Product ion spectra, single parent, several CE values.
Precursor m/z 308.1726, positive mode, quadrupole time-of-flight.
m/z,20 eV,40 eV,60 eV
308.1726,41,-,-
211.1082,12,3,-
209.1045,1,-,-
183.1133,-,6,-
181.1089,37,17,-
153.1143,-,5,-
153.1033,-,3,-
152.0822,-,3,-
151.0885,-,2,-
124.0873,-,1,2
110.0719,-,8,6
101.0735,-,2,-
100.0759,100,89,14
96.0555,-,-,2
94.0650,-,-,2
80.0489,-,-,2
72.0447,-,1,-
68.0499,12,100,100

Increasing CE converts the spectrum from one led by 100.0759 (C5H10NO+) to one led by 68.0499 (C4H6N+).
- By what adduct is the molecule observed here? [M+H]+
- Key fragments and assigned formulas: 211.1082 C10H15N2O3+; 181.1089 C8H13N4O+; 100.0759 C5H10NO+; 68.0499 C4H6N+
- Which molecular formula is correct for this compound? C14H21N5O3
- Tentative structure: COC1CNC(C(=O)N2CCN(c3cnn(C)c3)C(=O)C2)C1
- Name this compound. 4-[(2S,4S)-4-methoxypyrrolidine-2-carbonyl]-1-(1-methyl-1H-pyrazol-4-yl)piperazin-2-one
